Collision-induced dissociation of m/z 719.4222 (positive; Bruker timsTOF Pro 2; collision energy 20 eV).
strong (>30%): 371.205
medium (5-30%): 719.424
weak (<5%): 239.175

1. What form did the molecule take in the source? [2M+Na]+
2. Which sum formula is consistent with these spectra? C18H28N4O3
3. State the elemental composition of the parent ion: C36H56N8NaO6+
4. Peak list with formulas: 371.205 C18H28N4NaO3+
5. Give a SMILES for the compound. C1CCN(Cc2noc(C3CC3)n2)CCN1C(=O)C1CCCOC1C
